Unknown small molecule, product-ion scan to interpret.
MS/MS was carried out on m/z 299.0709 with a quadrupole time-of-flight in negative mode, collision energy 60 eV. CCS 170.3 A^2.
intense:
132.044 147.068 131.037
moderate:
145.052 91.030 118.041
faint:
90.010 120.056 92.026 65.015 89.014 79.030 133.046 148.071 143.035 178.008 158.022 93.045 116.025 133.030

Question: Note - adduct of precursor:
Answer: [M-H]-
Question: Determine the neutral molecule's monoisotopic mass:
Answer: 300.0778
Question: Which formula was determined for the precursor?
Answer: C15H12ClN4O-
Question: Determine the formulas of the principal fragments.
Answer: 147.068 C7H7N4-; 145.052 C7H5N4-; 131.037 C6H3N4-
Question: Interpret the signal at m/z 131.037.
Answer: C6H3N4-
Question: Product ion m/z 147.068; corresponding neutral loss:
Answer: C8H5ClO
Question: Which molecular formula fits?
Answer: C15H13ClN4O
Question: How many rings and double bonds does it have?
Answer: 11
Question: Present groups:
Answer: benzene ring, pyridine, pyrazole, aryl chloride
Question: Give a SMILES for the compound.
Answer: Cc1cc(Cl)ccc1C(=O)N=c1ccnc2n(C)[nH]cc1-2
